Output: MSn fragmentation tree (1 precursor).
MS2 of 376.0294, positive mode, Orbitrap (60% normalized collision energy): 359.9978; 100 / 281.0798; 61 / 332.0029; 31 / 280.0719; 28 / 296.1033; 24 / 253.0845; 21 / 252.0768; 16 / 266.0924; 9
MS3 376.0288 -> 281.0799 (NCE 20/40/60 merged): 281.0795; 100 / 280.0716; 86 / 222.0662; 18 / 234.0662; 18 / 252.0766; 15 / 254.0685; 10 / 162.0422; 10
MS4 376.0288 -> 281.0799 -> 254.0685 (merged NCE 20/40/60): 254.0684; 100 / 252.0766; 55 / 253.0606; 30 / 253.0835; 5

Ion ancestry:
C16H15BrN3O3+ -(CH4Br)-> C15H11N3O3+ -(CHN)-> C14H10N2O3+
1. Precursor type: [M+H]+
2. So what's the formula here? C16H14BrN3O3
3. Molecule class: Benzodiazines
4. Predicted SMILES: COc1cc2ncnc(Nc3ccc(O)c(Br)c3)c2cc1OC
5. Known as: WHI-P154
